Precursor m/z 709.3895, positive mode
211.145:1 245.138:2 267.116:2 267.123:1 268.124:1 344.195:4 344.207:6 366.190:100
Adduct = [2M+Na]+
Neutral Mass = 343.2008
Formula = C18H25N5O2
Smiles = CC(C)CNC(=O)N1CCCC(C(=O)Nc2cccc3[nH]cnc23)C1
Instrument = Bruker timsTOF Pro 2
Collision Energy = 20/40/60 eV combined
Ccs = 263.1
